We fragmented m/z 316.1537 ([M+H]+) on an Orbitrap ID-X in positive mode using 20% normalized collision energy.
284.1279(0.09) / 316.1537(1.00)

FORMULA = C18H21NO4
FRAGMENTS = 284.1279 C17H18NO3+
CLASS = Phenylpropanoids and polyketides / Coumarins and derivatives
SMILES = COC(=O)C1CCN(Cc2cc(=O)oc3cc(C)ccc23)CC1
